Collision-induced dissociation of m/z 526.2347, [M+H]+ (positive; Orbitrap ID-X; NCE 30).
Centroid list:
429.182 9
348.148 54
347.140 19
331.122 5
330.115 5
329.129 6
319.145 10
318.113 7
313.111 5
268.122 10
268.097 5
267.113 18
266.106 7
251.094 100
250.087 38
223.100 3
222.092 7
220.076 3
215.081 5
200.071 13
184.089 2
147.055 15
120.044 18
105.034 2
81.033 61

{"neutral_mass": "525.2264", "precursor_ion": "C31H32N3O5+", "fragments": "347.140 C21H19N2O3+, 267.113 C16H15N2O2+, 251.094 C16H13NO2+, 250.087 C16H12NO2+, 200.071 C12H10NO2+, 147.055 C8H7N2O+, 120.044 C7H6NO+, 81.033 C5H5O+", "formula": "C31H31N3O5", "rdbe": "18", "class": "Benzodiazines", "groups": "amide, lactam, methoxy, aniline nitrogen, benzene ring, furan", "smiles": "COc1ccc(C2Nc3ccccc3C(=O)N2Cc2ccco2)cc1COc1c(C)cc(NC(C)=O)cc1C"}
